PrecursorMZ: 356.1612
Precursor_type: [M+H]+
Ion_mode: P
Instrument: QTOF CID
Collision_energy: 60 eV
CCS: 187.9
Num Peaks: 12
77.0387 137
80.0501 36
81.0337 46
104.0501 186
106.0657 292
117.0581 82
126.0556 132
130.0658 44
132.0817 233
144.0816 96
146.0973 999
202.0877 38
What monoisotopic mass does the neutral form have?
355.1532
Determine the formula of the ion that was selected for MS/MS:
C19H22N3O4+
Formula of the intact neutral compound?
C19H21N3O4
What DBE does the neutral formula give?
11
Report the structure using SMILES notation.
O=C(C1CCCN(c2ccccc2)C1=O)N1CC(c2cc(CO)on2)C1
